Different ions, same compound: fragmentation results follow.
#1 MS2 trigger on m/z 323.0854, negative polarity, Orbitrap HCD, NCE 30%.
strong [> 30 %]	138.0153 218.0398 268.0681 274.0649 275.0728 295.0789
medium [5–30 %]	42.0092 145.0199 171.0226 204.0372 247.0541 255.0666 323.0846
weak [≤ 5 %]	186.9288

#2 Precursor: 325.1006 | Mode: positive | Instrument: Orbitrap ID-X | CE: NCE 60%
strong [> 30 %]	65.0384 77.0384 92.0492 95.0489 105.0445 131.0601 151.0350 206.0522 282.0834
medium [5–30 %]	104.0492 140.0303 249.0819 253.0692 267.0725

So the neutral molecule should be 324.0927 from 323.0854 as [M-H]-, 324.0933 from 325.1006 as [M+H]+.
Composition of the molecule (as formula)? C16H10F2N6. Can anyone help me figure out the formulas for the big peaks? from the [M+H]+ precursor, 77.0384 C6H5+. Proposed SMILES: Fc1cc(F)cc(-c2[nH]ncc2-c2nnnn2-c2ccccc2)c1.
